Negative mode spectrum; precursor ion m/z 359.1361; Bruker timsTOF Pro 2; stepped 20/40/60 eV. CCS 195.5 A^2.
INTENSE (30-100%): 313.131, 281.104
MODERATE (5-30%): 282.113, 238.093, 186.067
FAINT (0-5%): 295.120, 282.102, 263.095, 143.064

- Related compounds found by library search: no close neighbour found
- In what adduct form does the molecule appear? [M+HCOO]-
- Predicted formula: C16H18N4O3
- Which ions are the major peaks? 313.131 C16H17N4O3-, 295.120 C16H15N4O2-, 282.102 C16H14N2O3-, 281.104 C15H13N4O2-, 186.067 C10H8N3O-
- SMILES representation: COC1CC(C(N)=O)N(C(=O)c2ccc(-n3ccnc3)cc2)C1
